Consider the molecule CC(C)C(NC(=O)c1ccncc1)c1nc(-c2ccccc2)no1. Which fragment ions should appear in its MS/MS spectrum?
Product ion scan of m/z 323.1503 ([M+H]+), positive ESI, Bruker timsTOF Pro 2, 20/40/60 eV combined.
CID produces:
(78.0343, 6) (C5H4N+); (79.0419, 50) (C5H5N+); (80.0494, 15) (C5H6N+); (96.0447, 10) (C5H6NO+); (105.0451, 4) (C6H5N2+)
(106.0291, 10) (C6H4NO+); (106.0657, 4); (107.0733, 6); (108.0448, 3) (C6H6NO+); (121.0888, 3)
(122.0969, 21); (123.0557, 5) (C6H7N2O+); (149.1078, 73) (C9H13N2+); (159.0921, 14) (C10H11N2+); (177.1028, 100) (C10H13N2O+)
(323.1512, 88) (C18H19N4O2+)
CCS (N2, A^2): 191.1
